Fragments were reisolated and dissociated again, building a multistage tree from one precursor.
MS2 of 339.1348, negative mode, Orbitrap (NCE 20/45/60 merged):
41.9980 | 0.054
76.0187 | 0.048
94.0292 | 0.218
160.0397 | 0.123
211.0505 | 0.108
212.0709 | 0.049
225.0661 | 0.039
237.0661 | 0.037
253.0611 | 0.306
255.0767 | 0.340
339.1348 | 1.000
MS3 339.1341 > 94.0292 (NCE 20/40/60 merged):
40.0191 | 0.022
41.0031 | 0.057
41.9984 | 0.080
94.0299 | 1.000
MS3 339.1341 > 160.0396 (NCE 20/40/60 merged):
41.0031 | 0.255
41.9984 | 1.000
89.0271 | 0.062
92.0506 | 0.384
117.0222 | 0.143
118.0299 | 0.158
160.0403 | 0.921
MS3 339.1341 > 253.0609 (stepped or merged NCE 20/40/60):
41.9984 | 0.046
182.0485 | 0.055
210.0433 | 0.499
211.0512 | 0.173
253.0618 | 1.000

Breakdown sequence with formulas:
C19H19N2O4- -(C14H15NO3)-> C5H4NO-
C19H19N2O4- -(C10H13NO2)-> C9H6NO2-
C19H19N2O4- -(C5H10O)-> C14H9N2O3-
Q: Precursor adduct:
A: [M-H]-
Q: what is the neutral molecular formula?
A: C19H20N2O4
Q: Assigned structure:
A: CC(=O)c1cccc(NC(=O)c2ccc(OC3CCOCC3)nc2)c1
Q: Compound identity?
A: N-(3-acetylphenyl)-6-(oxan-4-yloxy)pyridine-3-carboxamide
